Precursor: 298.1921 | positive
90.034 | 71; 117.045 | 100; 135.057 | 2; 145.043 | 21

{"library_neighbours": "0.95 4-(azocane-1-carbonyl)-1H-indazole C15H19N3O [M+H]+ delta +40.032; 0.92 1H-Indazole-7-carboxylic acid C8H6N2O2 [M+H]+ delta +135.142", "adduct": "[M+H]+", "formula": "C18H23N3O", "precursor_ion": "C18H24N3O+", "smiles": "c12cccc(C(=O)N(CC3CCCCC3)C3CC3)c1cn[nH]2", "instrument": "Bruker timsTOF Pro 2", "collision_energy": "60 eV", "ccs": "173.7"}
